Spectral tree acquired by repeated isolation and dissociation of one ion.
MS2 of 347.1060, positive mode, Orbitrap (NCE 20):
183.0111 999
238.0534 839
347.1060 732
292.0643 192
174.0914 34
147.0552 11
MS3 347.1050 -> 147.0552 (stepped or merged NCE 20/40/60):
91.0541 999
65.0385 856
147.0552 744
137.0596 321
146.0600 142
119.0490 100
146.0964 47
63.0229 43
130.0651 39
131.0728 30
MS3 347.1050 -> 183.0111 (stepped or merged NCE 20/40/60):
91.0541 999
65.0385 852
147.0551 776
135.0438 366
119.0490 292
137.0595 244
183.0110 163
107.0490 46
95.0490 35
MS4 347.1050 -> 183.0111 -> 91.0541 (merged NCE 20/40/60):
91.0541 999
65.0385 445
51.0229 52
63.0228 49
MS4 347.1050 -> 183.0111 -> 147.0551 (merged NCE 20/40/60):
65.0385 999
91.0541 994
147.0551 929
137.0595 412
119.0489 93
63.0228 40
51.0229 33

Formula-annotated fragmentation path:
C17H19N2O4S+ -(C9H12O3S)-> C8H7N2O+
C17H19N2O4S+ -(C9H12N2O)-> C8H7O3S+ -(CO3S)-> C7H7+
Adduct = [M+H]+
Formula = C17H18N2O4S
Smiles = Cc1cc(OC2CN(S(=O)(=O)c3ccc4c(c3)CCO4)C2)ccn1
Name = 4-{[1-(2,3-dihydro-1-benzofuran-5-sulfonyl)azetidin-3-yl]oxy}-2-methylpyridine
